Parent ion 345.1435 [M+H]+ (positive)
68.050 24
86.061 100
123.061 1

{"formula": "C16H19F3N2O3", "precursor_ion": "C16H20F3N2O3+", "fragments": "86.061 C4H8NO+, 68.050 C4H6N+", "smiles": "CC(=O)N1CC(O)CC1C(=O)NC(c1cccc(C)c1)C(F)(F)F", "instrument": "Bruker timsTOF Pro 2", "collision_energy": "60 eV"}
